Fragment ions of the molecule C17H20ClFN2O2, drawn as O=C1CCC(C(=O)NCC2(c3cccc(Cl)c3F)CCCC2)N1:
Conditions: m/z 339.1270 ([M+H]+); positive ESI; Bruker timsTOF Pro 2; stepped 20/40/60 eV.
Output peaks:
339.1273 999 C17H21ClFN2O2+
143.0066 684 C7H5ClF+
228.0955 510 C12H16ClFN+
84.0448 318 C4H6NO+
211.0691 157 C12H13ClF+
169.0220 122 C9H7ClF+
134.0530 70 C9H7F+
133.0453 35 C9H6F+
